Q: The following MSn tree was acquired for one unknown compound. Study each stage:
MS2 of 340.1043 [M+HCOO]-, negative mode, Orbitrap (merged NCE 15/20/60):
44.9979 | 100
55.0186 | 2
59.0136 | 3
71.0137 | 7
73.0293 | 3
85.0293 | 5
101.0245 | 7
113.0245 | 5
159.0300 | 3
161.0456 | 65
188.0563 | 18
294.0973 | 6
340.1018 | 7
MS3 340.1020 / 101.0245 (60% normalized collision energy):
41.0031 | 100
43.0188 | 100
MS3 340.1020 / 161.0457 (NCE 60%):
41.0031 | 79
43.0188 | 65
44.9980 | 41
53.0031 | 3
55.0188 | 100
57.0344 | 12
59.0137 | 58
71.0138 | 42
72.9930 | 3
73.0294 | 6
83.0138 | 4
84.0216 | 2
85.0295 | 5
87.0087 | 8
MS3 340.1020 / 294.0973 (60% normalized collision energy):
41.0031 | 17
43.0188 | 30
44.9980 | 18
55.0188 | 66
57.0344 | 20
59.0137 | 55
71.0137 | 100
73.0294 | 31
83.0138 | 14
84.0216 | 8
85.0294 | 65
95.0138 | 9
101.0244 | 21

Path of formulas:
C15H18NO8-, minus C11H13NO5 gives C4H5O3-
C15H18NO8-, minus C9H9NO3 gives C6H9O5-
C15H18NO8-, minus CH2O2 gives C14H16NO6-
{"formula": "C14H17NO6", "np_class": "Amino acids and Peptides / Amino acid glycosides", "name": "Prulaurasin", "smiles": "N#CC(OC1OC(CO)C(O)C(O)C1O)c1ccccc1", "reported_from": "Passiflora edulis, Sambucus nigra, among others"}
